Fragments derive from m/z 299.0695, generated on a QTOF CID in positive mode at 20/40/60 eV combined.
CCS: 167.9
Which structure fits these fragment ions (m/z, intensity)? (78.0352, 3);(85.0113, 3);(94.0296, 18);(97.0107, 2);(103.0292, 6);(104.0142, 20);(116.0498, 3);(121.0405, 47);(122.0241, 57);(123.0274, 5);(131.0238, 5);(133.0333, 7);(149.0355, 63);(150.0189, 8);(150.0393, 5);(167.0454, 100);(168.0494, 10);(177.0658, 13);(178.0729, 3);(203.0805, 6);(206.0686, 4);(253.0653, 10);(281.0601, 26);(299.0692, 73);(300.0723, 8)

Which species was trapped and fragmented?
[M+H]+
Provide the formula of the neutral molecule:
C12H14N2O5S
Give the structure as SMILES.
CC1(NC(=O)c2cccc(C(=O)O)n2)CCS(=O)(=O)C1
Name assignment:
6-[(3-methyl-1,1-dioxo-1lambda6-thiolan-3-yl)carbamoyl]pyridine-2-carboxylic acid
